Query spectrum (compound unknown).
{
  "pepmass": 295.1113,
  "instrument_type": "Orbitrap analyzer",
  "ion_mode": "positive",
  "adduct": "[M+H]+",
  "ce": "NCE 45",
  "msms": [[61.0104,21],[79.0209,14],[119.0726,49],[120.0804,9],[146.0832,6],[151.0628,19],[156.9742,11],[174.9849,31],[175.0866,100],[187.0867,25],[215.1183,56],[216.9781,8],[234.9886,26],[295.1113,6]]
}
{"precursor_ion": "C14H19N2O3S+", "fragments": "215.1183 C13H15N2O+, 187.0867 C11H11N2O+, 175.0866 C10H11N2O+, 146.0832 C9H10N2+, 120.0804 C8H10N+, 119.0726 C8H9N+, 79.0209 C2H7OS+, 61.0104 C2H5S+", "formula": "C14H18N2O3S", "rdbe": "7", "smiles": "CS(=O)(=O)C1CCN(C(=O)c2ccnc(C3CC3)c2)C1"}
